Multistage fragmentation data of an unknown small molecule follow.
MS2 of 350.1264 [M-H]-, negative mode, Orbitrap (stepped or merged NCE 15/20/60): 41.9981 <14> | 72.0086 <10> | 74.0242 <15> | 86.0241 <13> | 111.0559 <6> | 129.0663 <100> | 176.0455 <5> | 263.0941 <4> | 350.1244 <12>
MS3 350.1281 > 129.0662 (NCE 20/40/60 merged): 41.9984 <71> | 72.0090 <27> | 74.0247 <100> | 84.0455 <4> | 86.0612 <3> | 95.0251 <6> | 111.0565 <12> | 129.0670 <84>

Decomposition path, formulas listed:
C17H21ClN3O3- -(C12H12ClNO)-> C5H9N2O2-
Formula: C17H22ClN3O3
Smiles: NC(=O)C1CN(C(=O)NCC2(c3ccc(Cl)cc3)CCC2)CCO1
